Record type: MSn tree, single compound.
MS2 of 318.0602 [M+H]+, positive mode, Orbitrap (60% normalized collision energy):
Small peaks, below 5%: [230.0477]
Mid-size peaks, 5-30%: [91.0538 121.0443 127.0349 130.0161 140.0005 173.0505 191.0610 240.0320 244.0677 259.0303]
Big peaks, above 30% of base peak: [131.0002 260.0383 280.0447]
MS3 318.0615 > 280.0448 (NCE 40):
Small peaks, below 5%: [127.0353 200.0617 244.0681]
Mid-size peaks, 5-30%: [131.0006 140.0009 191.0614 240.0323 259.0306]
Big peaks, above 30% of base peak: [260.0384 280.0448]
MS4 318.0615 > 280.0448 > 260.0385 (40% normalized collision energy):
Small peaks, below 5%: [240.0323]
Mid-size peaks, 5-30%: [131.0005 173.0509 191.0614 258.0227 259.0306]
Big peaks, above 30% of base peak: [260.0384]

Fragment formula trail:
C13H12ClF3N3O+ -(FH3O)-> C13H9ClF2N3+ -(FH)-> C13H8ClFN3+
Based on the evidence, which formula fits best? C13H11ClF3N3O
Top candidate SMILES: OC(CNc1ncc(Cl)cn1)(c1ccccc1)C(F)(F)F
